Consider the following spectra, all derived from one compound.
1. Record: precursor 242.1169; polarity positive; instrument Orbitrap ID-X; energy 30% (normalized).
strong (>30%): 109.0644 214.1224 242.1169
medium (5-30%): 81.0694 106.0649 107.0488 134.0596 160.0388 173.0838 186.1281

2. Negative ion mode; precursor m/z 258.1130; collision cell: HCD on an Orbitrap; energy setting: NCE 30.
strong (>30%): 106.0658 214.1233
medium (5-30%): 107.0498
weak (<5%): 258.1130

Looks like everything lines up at 259.1202 from 242.1169 as [M+H-H2O]+; 259.1203 from 258.1130 as [M-H]- neutral.
1. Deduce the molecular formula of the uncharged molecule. C15H17NO3
2. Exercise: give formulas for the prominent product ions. from the [M-H]- precursor, 214.1233 C14H16NO-, 107.0498 C7H7O-, 106.0658 C7H8N-
3. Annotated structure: Cc1ccc(NC(=O)C2C3CCCC32)cc1C(=O)O
